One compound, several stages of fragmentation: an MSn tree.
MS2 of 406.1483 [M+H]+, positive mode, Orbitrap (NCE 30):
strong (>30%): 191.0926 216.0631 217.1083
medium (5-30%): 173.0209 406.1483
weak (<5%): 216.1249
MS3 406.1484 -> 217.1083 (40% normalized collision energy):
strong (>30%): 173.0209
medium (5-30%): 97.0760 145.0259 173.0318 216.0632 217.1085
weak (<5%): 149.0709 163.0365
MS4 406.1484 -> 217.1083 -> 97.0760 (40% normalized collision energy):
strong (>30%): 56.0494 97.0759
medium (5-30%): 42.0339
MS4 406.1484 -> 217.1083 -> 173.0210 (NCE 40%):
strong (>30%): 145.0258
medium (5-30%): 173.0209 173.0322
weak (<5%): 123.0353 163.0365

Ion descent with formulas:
C19H19F3N5O2+ -(C8H6F3NO)-> C11H13N4O+ -(C6H4N2O)-> C5H9N2+
Chemical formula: C19H18F3N5O2. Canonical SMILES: FC(F)(F)c1cccc(C(=O)NCCn2nc(-n3nc(C)cc3C)ccc2=O)c1.
